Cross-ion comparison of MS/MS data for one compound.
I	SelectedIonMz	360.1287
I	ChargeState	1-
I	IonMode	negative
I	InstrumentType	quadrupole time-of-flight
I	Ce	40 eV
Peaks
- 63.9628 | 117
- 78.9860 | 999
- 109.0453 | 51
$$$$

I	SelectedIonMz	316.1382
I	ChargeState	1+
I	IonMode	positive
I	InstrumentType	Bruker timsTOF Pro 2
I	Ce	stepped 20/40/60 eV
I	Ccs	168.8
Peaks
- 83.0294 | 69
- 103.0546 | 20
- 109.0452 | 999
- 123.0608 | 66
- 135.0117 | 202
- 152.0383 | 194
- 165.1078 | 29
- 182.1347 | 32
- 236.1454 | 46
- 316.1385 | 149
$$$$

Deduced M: 315.1305 from 360.1287 as [M+HCOO]-, 315.1309 from 316.1382 as [M+H]+.
formula: C15H22FNO3S
fragments: from the [M+H]+ precursor, 236.1454 C14H19FNO+, 152.0383 C4H10NO3S+, 135.0117 C4H7O3S+, 123.0608 C8H8F+, 109.0452 C7H6F+
smiles: CC(C)C(Cc1ccc(F)cc1)NC(=O)CCS(C)(=O)=O
name: N-[1-(4-fluorophenyl)-3-methylbutan-2-yl]-3-methanesulfonylpropanamide
